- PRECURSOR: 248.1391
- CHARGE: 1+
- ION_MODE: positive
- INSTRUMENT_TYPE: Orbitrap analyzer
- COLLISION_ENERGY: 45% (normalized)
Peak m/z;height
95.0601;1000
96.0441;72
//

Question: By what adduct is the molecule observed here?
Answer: [M+H-H2O]+
Question: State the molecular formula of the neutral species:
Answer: C13H19N3O3
Question: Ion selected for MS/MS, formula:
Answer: C13H18N3O2+
Question: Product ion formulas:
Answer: 96.0441 C5H6NO+, 95.0601 C5H7N2+
Question: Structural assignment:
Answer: O=C(CCCCCCC(=O)Nc1cccnc1)NO
Question: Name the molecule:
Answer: pyroxamide
